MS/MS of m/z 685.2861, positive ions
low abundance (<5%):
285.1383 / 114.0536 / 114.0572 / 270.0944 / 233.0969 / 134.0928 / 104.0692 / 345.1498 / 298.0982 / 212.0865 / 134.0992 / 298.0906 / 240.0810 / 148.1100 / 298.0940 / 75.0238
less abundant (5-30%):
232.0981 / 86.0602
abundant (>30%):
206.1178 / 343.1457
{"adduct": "[2M+H]+", "formula": "C16H20F2N2O4", "fragments": "232.0981 C10H15FNO4+, 206.1178 C12H16NO2+, 86.0602 C4H8NO+", "rdbe": "7", "smiles": "CCN1C(=O)COC(C(=O)NCC(F)(F)CO)C1c1ccccc1", "instrument": "Bruker timsTOF Pro 2", "collision_energy": "40 eV", "ccs": "245.5"}
